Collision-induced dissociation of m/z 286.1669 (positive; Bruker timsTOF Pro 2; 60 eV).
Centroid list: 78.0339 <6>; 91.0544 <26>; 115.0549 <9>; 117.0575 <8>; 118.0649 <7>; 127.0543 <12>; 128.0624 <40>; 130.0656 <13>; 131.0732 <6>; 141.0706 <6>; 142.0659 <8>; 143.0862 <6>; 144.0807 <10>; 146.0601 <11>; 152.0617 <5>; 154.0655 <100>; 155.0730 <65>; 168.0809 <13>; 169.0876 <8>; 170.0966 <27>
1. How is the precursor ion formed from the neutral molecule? [M+H]+
2. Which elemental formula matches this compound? C15H19N5O
3. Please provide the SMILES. Cc1ccc(N2CCCC2)c(C(=O)NCc2nnc[nH]2)c1
